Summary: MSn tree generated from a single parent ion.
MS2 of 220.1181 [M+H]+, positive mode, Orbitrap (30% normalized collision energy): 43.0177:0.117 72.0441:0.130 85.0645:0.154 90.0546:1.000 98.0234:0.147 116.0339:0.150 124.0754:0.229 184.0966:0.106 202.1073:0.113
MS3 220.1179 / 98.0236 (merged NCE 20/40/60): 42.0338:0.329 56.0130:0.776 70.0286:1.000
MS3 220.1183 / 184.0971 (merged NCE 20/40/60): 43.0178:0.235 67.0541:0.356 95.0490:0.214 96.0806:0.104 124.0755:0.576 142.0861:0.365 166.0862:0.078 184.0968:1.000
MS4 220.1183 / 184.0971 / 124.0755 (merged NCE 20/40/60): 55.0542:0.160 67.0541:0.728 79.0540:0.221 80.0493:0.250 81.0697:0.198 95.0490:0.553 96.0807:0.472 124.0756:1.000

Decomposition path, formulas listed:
C9H18NO5+, minus C5H14O3 gives C4H4NO2+
C9H18NO5+, minus H4O2 gives C9H14NO3+, minus C2H4O2 gives C7H10NO+
MolecularFormula:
C9H17NO5
Identify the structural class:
Organooxygen compounds / Alcohols and polyols
Compound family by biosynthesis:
Amino acids and Peptides / Small peptides / Dipeptides
Propose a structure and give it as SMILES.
CC(C)(CO)C(O)C(=O)NCCC(=O)O
Identify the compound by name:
pantothenic acid
